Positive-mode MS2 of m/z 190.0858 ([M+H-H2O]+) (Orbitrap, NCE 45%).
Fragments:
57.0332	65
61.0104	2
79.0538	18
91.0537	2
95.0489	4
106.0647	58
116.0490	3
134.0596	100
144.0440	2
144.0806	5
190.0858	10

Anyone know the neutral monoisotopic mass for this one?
207.0895
Proposed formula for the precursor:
C11H12NO2+
Formula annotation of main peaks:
144.0806 C10H10N+; 134.0596 C8H8NO+; 116.0490 C8H6N+; 106.0647 C7H8N+; 95.0489 C6H7O+; 79.0538 C6H7+; 57.0332 C3H5O+
Give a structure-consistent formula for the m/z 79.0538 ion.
C6H7+
Loss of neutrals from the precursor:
CH2O2 (formic acid (or H2O + CO)) to 144.0806, C3H6O2 (C3H6O2 (methyl acetate or propionic acid)) to 116.0490
MolecularFormula:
C11H13NO3
Double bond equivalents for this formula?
6
Predicted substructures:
carboxylic acid, amide, benzene ring
In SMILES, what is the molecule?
CCC(=O)Nc1c(C)cccc1C(=O)O
